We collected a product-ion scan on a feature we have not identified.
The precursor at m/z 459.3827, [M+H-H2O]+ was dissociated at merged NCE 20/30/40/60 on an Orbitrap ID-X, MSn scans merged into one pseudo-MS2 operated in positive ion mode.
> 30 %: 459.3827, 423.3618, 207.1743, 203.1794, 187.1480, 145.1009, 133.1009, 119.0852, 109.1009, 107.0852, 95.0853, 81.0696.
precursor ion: C30H51O3+
fragments: 207.1743 C14H23O+, 203.1794 C15H23+, 187.1480 C14H19+, 95.0853 C7H11+, 81.0696 C6H9+
formula: C30H52O4
rdbe: 5
groups: alcohol; steroid-type tetracycle; prenyl
smiles: CC(C)=CCCC(C)(O)C1CCC2(C)C1C(O)CC1C3(C)CCC(O)C(C)(C)C3C(O)CC12C
name: Protopanaxatriol
main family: Araliaceae
